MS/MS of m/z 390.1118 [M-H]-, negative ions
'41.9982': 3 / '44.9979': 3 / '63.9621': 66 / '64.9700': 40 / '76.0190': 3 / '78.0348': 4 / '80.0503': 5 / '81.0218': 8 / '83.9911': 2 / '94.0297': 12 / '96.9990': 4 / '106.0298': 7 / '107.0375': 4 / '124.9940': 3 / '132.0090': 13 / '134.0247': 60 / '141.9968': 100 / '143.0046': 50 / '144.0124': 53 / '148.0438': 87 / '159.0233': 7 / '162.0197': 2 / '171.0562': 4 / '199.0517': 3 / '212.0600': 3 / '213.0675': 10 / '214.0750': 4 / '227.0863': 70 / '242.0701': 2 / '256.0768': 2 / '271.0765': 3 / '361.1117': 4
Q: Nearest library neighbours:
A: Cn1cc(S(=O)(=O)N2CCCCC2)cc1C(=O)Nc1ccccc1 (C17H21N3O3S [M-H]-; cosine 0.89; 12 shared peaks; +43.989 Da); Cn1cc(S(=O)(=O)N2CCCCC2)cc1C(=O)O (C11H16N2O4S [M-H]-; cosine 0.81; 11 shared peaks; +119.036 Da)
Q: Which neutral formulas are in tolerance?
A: C19H22FN3OS2 (+0.6 ppm), C12H26ClN3O7S (+2.8 ppm), C18H21N3O5S (-2.9 ppm), C14H23ClN5O4P (+3.7 ppm), C10H20ClF6N5O2 (-4.8 ppm); 72 CHNOPSFCl formulas within 5 ppm
Q: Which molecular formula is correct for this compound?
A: C18H21N3O5S
Q: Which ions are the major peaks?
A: 148.0438 C5H10NO2S-; 144.0124 C5H6NO2S-; 143.0046 C5H5NO2S-; 141.9968 C5H4NO2S-; 134.0247 C7H4NO2-; 132.0090 C7H2NO2-; 64.9700 HO2S-; 63.9621 O2S-
Q: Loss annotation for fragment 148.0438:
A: C13H10N2O3
Q: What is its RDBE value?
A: 10
Q: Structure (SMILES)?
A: n1(C)cc(S(=O)(=O)N2CCCCC2)cc1C(=O)Nc1ccc2c(c1)OCO2
Q: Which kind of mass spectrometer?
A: Orbitrap ID-X
Q: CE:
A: NCE 60
